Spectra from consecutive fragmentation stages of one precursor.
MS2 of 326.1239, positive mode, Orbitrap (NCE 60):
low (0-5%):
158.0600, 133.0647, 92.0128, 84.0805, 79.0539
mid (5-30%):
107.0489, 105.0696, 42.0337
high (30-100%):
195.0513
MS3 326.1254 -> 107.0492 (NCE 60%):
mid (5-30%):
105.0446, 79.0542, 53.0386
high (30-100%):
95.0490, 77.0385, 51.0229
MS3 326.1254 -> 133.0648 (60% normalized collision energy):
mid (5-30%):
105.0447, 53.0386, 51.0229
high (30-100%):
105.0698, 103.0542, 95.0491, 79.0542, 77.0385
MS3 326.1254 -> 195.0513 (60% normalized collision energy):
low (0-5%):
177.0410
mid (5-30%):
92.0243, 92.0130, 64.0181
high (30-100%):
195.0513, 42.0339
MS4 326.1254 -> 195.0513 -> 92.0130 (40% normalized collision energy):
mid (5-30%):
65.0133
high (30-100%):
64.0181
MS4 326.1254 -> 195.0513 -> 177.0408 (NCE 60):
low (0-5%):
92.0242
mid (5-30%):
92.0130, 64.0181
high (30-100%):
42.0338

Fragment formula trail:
C16H16N5O3+ -(C9H9N5O2)-> C7H7O+
C16H16N5O3+ -(C7H7N5O2)-> C9H9O+
Adduct: [M+H]+
Formula: C16H15N5O3
Smiles: Cn1cnc2c(C(=O)N3CC(Oc4ccccc4)C3)[nH]nc2c1=O
